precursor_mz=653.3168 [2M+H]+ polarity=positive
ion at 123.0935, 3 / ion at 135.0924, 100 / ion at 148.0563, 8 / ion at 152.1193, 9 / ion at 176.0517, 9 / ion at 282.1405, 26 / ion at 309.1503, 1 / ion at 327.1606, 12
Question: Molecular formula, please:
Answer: C18H19FN4O
Question: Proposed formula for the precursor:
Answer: C36H39F2N8O2+
Question: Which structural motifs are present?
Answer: amide; benzene ring; indole; pyrazole; aryl fluoride
Question: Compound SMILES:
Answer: O=C(Cc1c[nH]c2cc(F)ccc12)NCc1[nH]nc2c1CCCC2
Question: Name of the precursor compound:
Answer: 2-(6-fluoro-1H-indol-3-yl)-N-[(4,5,6,7-tetrahydro-2H-indazol-3-yl)methyl]acetamide
Question: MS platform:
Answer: Bruker timsTOF Pro 2
Question: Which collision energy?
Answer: 60 eV
Question: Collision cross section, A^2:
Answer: 244.4
